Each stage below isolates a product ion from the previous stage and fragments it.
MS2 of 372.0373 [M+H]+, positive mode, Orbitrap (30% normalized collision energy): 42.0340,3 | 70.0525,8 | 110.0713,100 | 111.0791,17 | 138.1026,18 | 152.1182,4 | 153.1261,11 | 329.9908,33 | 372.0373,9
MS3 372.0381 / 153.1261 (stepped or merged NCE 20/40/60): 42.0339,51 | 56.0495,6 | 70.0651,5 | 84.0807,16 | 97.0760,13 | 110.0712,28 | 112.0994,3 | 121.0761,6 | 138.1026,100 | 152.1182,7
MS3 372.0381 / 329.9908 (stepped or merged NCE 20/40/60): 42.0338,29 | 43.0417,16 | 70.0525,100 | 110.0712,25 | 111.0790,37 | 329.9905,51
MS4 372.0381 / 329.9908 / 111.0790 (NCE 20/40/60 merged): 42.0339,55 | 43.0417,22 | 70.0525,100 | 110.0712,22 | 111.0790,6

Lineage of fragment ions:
C14H19BrN3O2S+, minus C6H4BrO2S gives C8H15N3+
C14H19BrN3O2S+, minus C3H6 gives C11H13BrN3O2S+, minus C6H4BrO2S gives C5H9N3+
So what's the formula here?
C14H18BrN3O2S
Structure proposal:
Cc1nn(C(C)C)c(C)c1NS(=O)(=O)c1ccc(Br)cc1
